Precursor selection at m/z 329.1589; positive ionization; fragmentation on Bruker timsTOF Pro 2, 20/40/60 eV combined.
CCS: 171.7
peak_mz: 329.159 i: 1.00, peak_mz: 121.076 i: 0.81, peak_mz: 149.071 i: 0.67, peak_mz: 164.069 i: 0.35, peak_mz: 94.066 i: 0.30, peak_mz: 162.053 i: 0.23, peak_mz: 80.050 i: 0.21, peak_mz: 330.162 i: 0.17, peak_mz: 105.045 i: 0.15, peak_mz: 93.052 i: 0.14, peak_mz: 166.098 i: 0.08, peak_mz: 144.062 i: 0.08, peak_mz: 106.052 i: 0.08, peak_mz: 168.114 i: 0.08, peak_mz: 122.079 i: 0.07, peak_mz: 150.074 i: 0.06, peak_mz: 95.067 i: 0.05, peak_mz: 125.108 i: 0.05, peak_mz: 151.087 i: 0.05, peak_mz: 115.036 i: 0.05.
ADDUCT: [M+H]+
CANDIDATE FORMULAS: C10H25FN6OS2 (+0.3 ppm), C11H25ClN4O5 (+0.8 ppm), C15H19F3N4O (+1.6 ppm), C14H24ClF3N2O (-4.0 ppm), C11H26FN4O2PS (+5.5 ppm); 46 CHNOPSFCl formulas within 10 ppm
FORMULA: C15H19F3N4O
PRECURSOR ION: C15H20F3N4O+
GROUPS: amide; secondary amine; piperidine; pyrrolidine; pyrazole; trifluoromethyl
SMILES: Cn1ncc(C2CC2)c1C(=O)NCC12CNCC1(C(F)(F)F)C2
